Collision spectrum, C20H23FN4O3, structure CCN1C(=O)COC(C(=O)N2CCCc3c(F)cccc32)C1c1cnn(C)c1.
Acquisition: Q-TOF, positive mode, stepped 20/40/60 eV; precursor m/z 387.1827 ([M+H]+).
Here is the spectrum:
m_z = [95.061, 187.069, 188.088, 204.046, 215.062, 216.083, 228.090, 229.080, 232.077, 236.102, 243.093, 255.091, 256.095, 257.104, 260.073, 268.089, 284.120, 314.131, 342.125, 387.183];
i = [28, 3, 10, 10, 12, 34, 5, 5, 23, 10, 15, 6, 12, 7, 11, 4, 100, 14, 8, 24];
